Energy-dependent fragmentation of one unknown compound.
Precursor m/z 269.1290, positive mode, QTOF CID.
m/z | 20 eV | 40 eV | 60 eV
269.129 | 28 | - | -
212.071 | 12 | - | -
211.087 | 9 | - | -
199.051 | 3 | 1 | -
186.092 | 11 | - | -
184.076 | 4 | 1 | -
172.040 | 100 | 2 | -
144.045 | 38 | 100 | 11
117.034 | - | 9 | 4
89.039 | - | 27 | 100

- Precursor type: [M+H]+
- Write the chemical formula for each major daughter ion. 212.071 C13H10NO2+; 172.040 C10H6NO2+; 144.045 C9H6NO+
- Which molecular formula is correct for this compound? C16H16N2O2
- Putative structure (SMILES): C=CCN(CC=C)C(=O)c1cc2ccccc2c(=O)[nH]1
- Compound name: 1-oxo-N,N-bis(prop-2-en-1-yl)-1,2-dihydroisoquinoline-3-carboxamide
